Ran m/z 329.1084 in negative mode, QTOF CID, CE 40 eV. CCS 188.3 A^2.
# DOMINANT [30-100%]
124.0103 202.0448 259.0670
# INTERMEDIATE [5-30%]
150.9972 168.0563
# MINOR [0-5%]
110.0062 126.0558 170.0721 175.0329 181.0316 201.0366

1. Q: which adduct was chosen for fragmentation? [M-H]-
2. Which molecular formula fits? C16H18N4O2S
3. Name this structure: N-({[2-(pyridin-2-ylsulfanyl)pyridin-4-yl]carbamoyl}methyl)butanamide
4. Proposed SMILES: CCCC(=O)NCC(=O)Nc1ccnc(Sc2ccccn2)c1
